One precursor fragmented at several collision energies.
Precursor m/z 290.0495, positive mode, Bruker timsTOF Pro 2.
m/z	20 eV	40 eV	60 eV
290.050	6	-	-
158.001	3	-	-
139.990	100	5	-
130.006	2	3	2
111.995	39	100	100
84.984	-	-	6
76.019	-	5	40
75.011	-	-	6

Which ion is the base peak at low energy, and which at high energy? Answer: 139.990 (C6H3ClNO+) and 111.995 (C5H3ClN+), respectively.
1. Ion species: [M+H]+
2. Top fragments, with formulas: 139.990 C6H3ClNO+; 111.995 C5H3ClN+; 76.019 C5H2N+
3. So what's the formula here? C14H9ClFN3O
4. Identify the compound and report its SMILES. CN(C(=O)c1ccc(Cl)cn1)c1ccc(F)cc1C#N
5. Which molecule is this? 5-chloro-N-(2-cyano-4-fluorophenyl)-N-methylpyridine-2-carboxamide
